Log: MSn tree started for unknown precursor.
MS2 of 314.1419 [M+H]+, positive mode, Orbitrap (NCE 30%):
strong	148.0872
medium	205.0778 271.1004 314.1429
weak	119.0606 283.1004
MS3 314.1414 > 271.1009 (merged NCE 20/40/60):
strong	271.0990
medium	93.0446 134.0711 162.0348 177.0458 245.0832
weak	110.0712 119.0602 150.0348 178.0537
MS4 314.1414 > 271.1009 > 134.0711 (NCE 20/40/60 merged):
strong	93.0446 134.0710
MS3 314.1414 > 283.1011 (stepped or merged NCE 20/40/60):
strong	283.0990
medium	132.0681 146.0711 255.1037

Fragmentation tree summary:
C16H17FN5O+ -(C2H5N)-> C14H12FN4O+ -(C7H4FNO)-> C7H8N3+
C16H17FN5O+ -(CH5N)-> C15H12FN4O+
1. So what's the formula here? C16H16FN5O
2. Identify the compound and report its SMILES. Cc1ccc(N2CC(N(C)c3nc4ccc(F)cc4o3)C2)nn1
